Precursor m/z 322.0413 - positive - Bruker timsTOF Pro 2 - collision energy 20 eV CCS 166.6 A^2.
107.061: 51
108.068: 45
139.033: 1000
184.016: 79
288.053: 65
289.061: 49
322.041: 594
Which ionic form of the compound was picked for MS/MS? [M+H]+. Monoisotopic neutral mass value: 321.0330. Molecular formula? C10H10F3N5S2. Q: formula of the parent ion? C10H11F3N5S2+. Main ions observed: 184.016 C4H5F3N3S+, 139.033 C6H7N2S+, 107.061 C6H7N2+. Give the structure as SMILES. Nc1cccc(CSc2nnc(NCC(F)(F)F)s2)n1.
